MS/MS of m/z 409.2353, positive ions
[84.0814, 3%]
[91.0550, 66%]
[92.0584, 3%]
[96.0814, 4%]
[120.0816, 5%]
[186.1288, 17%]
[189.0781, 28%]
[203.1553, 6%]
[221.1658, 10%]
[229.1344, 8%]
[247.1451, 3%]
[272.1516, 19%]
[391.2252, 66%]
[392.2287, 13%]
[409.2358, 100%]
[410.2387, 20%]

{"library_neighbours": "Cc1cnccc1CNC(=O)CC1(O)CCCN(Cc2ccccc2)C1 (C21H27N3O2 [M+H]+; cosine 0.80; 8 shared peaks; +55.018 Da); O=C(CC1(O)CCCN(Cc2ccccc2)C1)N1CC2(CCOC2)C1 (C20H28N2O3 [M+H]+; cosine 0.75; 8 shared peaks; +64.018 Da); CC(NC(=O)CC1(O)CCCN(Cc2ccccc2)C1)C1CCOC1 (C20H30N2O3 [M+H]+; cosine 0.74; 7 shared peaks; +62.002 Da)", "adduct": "[M+H]+", "formula": "C22H28N6O2", "fragments": "391.2252 C22H27N6O+, 272.1516 C14H18N5O+, 229.1344 C14H17N2O+, 221.1658 C13H21N2O+, 203.1553 C13H19N2+, 189.0781 C9H9N4O+, 186.1288 C13H16N+, 91.0550 C7H7+", "neutral_losses": "H2O (water) to 391.2252", "smiles": "Cc1nn(C)c2ncc(NC(=O)NCC3(O)CCN(Cc4ccccc4)CC3)cc12", "instrument": "Bruker timsTOF Pro 2", "collision_energy": "20/40/60 eV combined", "ccs": "211.8"}
